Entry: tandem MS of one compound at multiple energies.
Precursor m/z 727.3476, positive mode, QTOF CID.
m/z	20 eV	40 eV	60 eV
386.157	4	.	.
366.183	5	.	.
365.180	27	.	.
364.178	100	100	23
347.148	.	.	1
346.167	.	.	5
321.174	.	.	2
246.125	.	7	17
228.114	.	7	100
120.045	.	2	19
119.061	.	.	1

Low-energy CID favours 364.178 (C20H22N5O2+), whereas high-energy CID favours 228.114 (C13H14N3O+).
Question: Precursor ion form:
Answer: [2M+H]+
Question: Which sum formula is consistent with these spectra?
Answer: C20H21N5O2
Question: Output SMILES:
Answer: Cc1nc(C(=O)Nc2ccc(C(N)=O)cc2)nn1-c1ccccc1C(C)C
